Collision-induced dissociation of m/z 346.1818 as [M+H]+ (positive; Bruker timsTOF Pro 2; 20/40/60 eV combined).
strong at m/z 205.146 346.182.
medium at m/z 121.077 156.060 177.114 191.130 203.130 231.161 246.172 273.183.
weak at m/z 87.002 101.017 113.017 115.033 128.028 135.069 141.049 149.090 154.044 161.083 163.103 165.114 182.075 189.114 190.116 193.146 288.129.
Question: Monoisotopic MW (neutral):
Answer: 345.1736
Question: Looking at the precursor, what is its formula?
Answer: C16H24N7S+
Question: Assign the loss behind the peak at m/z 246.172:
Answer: C3H4N2S
Question: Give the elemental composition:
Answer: C16H23N7S
Question: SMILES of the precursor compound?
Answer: Cc1nsc(N2CCCN(c3cc(N4CCCC4)ncn3)CC2)n1
